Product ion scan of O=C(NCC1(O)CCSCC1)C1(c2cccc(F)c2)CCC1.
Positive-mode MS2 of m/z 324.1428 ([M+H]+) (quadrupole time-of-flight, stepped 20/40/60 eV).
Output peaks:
{"peaks": [[149.077, 100], [306.133, 54], [109.045, 52], [113.042, 18], [121.045, 16], [79.054, 8], [134.053, 8], [129.070, 6]]}
CCS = 176.0
